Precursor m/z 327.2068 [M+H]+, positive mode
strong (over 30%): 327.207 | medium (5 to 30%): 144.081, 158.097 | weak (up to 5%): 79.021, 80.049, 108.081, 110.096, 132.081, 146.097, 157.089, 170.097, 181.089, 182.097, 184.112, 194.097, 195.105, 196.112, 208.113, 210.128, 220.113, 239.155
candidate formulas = C11H28FN6O2P (0.0 ppm), C20H26N2O2 (+0.3 ppm), C12H28ClFN6O (-0.6 ppm), C13H26N8S (-1.8 ppm); 13 CHNOPSFCl formulas within 5 ppm
formula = C20H26N2O2
fragments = 210.128 C15H16N+, 182.097 C13H12N+, 158.097 C11H12N+, 144.081 C10H10N+
rdbe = 9
groups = alcohol, tertiary amine, aniline nitrogen, benzene ring, piperidine
smiles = CCC1C2CC3C4N(C)c5ccccc5C45CC(C2C5O)N3C1O
name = Aritmina
main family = Apocynaceae
instrument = Orbitrap ID-X
collision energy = merged NCE 20/60
